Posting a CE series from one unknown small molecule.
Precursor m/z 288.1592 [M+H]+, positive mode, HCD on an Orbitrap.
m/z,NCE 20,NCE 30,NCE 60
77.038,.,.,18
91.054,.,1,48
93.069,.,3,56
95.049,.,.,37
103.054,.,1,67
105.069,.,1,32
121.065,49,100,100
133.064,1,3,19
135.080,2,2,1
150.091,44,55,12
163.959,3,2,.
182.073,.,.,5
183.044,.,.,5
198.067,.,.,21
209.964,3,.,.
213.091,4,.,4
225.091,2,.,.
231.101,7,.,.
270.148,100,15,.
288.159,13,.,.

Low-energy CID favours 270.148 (C17H20NO2+), whereas high-energy CID favours 121.065 (C8H9O+).
Fragments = 270.148 C17H20NO2+, 150.091 C9H12NO+, 133.064 C9H9O+, 121.065 C8H9O+, 105.069 C8H9+, 103.054 C8H7+, 95.049 C6H7O+, 93.069 C7H9+
Formula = C17H21NO3
Smiles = CC(NCCc1ccc(O)cc1)C(O)c1ccc(O)cc1
Name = ritodrine
